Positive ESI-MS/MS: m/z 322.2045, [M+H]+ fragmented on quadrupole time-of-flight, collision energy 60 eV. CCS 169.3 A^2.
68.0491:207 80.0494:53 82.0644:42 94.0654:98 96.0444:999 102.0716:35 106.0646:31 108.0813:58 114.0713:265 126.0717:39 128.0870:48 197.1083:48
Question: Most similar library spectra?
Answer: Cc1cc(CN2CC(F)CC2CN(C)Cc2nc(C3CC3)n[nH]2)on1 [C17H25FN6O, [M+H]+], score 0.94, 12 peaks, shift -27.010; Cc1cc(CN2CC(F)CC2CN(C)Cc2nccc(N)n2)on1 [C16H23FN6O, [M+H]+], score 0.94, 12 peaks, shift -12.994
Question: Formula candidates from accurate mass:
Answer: C18H28ClN3 (+0.1 ppm), C16H24FN5O (+2.3 ppm), C11H24F5N5 (+6.3 ppm); 14 CHNOPSFCl formulas within 10 ppm
Question: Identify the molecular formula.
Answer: C16H24FN5O
Question: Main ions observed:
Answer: 197.1083 C10H14FN2O+, 128.0870 C7H11FN+, 114.0713 C6H9FN+, 108.0813 C7H10N+, 96.0444 C5H6NO+, 94.0654 C6H8N+, 80.0494 C5H6N+, 68.0491 C4H6N+
Question: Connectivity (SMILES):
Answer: N(C)(CCn1ccnc1)CC1CC(F)CN1Cc1cc(C)no1
